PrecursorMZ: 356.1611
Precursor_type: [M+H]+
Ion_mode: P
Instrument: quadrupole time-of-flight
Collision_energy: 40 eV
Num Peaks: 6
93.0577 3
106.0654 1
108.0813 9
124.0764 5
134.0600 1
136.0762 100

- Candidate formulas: C19H21N3O4 (+1.7 ppm), C13H30N3O2PS2 (+6.0 ppm), C14H27FNO6P (-6.1 ppm); 60 CHNOPSFCl formulas within 10 ppm
- Formula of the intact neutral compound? C19H21N3O4
- SMILES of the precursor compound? CC(=O)N1CC(C(=O)NCc2c(C)cc(C)[nH]c2=O)Oc2ccccc21
- Give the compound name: 4-acetyl-N-[(4,6-dimethyl-2-oxo-1,2-dihydropyridin-3-yl)methyl]-3,4-dihydro-2H-1,4-benzoxazine-2-carboxamide
